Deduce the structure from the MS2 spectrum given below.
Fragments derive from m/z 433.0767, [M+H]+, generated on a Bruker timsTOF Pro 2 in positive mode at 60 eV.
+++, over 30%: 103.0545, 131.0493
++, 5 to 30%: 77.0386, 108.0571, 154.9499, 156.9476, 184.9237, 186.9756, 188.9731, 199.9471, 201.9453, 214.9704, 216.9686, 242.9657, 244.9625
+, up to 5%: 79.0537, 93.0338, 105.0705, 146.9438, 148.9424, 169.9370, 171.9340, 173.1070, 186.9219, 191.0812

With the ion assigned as [M+H]+, the free molecule has mass 433.0767 - 1.0073 = 432.0694.
The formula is C20H21BrN2O4 (+2.2 ppm, RDBE 11).
Annotated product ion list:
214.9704 C8H8BrO2+, loss of C12H14N2O2
199.9471 C7H5BrO2+, loss of C13H17N2O2
154.9499 C6H4Br+, loss of C14H18N2O4
131.0493 C9H7O+, loss of C11H15BrN2O3
108.0571 C7H8O+, loss of C13H14BrN2O3
103.0545 C8H7+, loss of C12H15BrN2O4
77.0386 C6H5+, loss of C14H17BrN2O4; phenyl
Explained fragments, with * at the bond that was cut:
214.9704 *c1cc(OC)c(Br)c(OC)c1
131.0493 *C(=O)CC(*)c1ccccc1
103.0545 *CC(*)c1ccccc1
77.0386 *c1ccccc1
Everything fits 1-(4-bromo-3,5-dimethoxybenzoyl)-7-phenyl-1,4-diazepan-5-one, C20H21BrN2O4, SMILES COc1cc(C(=O)N2CCNC(=O)CC2c2ccccc2)cc(OC)c1Br.
